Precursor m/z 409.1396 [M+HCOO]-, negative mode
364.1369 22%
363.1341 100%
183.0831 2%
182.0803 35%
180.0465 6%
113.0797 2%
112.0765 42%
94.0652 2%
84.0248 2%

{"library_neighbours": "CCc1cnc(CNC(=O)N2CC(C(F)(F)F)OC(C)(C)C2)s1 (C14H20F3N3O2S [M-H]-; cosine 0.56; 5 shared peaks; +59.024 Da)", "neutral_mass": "364.1410", "formula": "C16H20F4N2O3", "fragments": "363.1341 C16H19F4N2O3-, 182.0803 C7H11F3NO-, 180.0465 C9H7FNO2-, 112.0765 C6H10NO-", "neutral_losses": "CH2O2 (formic acid from the adduct) to 363.1341", "groups": "alcohol; urea; benzene ring; morpholine; trifluoromethyl; aryl fluoride", "name": "N-{[3-fluoro-4-(hydroxymethyl)phenyl]methyl}-2,2-dimethyl-6-(trifluoromethyl)morpholine-4-carboxamide", "smiles": "O1C(C(F)(F)F)CN(C(=O)NCc2ccc(CO)c(F)c2)CC1(C)C", "instrument": "Bruker timsTOF Pro 2", "collision_energy": "20/40/60 eV combined", "ccs": "199.9"}
